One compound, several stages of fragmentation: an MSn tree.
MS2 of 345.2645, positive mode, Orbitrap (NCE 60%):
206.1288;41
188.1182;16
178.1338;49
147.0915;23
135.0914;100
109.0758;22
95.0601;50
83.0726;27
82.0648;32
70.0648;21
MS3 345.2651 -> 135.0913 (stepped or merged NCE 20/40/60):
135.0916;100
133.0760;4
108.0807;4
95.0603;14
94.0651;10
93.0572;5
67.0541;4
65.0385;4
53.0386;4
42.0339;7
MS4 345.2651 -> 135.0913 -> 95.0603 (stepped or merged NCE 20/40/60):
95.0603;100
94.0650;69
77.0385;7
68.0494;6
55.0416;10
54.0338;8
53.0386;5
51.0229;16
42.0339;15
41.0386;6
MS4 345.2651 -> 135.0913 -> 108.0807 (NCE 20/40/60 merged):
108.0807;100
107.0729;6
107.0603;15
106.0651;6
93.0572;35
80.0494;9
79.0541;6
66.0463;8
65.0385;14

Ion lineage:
C20H33N4O+ -(C12H22N2O)-> C8H11N2+ -(C3H4)-> C5H7N2+
C20H33N4O+ -(C12H22N2O)-> C8H11N2+ -(CHN)-> C7H10N+
{"adduct": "[M+H]+", "formula": "C20H32N4O", "smiles": "CN1CCC(C(=O)NCC2CCC3(CC2)CC3)C(c2ccnn2C)C1"}
